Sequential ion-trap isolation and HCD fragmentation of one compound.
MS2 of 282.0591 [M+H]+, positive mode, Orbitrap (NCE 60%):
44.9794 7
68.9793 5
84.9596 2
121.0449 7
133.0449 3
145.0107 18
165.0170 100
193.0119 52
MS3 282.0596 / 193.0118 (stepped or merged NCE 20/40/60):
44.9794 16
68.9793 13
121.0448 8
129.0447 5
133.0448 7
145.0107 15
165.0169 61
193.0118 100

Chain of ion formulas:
C13H13FNO3S+, minus C3H7NO2 gives C10H6FOS+
formula	C13H12FNO3S
smiles	Cc1c(C(=O)NC(C)C(=O)O)sc2ccc(F)cc12
